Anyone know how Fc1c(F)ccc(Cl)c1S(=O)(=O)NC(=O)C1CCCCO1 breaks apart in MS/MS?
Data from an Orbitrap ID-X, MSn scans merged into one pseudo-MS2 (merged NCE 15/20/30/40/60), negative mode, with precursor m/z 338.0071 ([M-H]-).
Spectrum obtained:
mz_array: [89.0034, 109.0096, 143.9783, 144.9862, 159.9732, 162.9763, 207.9399, 208.9477, 318.0005, 338.0062]
intensity_array: [4, 5, 100, 41, 16, 11, 99, 13, 70, 33]
assignment: [null, null, null, null, null, null, null, null, "C12H10ClFNO4S-", "C12H11ClF2NO4S-"]
